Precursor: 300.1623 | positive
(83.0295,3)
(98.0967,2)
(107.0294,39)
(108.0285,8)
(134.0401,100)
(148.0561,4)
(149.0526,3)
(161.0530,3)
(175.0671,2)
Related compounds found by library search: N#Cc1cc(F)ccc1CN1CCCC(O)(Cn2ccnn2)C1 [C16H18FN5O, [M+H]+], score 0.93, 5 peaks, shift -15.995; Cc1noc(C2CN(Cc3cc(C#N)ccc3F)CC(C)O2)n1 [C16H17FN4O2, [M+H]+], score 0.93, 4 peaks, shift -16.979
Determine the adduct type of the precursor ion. [M+H]+
Which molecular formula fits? C16H18FN5
Major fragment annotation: 161.0530 C9H6FN2+, 149.0526 C8H6FN2+, 148.0561 C9H7FN+, 134.0401 C8H5FN+, 107.0294 C7H4F+
Which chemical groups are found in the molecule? tertiary amine; nitrile; benzene ring; piperidine; aryl fluoride
Identify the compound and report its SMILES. N#Cc1cc(F)ccc1CN1CCCC(Cn2ccnn2)C1
MS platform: Bruker timsTOF Pro 2
Collision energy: 60 eV
CCS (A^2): 166.8
